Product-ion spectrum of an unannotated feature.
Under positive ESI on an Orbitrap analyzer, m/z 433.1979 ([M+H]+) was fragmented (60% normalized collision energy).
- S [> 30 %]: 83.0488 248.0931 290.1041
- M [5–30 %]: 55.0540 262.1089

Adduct [M+H]+ -> M = 433.1979 - 1.0073 = 432.1906 Da
81 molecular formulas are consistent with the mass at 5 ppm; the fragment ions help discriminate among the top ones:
C17H31F3N2O5S +0.1 ppm, 100%
C19H29FN2O8 -0.4 ppm, 100%
C15H34ClN4O6P +0.4 ppm, 100%
C23H24N6O3 -0.8 ppm, 100%
C19H28F3N4O2P +1.0 ppm, 100%
Fragment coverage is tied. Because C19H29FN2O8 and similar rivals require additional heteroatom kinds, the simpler C23H24N6O3 is chosen (-0.8 ppm; RDBE 15).
Peak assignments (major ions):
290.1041 C16H12N5O+, loss of C7H13NO2
262.1089 C15H12N5+, loss of C8H13NO3
248.0931 C14H10N5+, loss of C9H15NO3
83.0488 C5H7O+, loss of C18H18N6O2
55.0540 C4H7+, loss of C19H18N6O3
The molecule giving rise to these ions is n12ccn3nc(-c4ccccc4)cc3c1nnc2CCC(=O)N1CCC2(CC1)OCCO2 (C23H24N6O3).
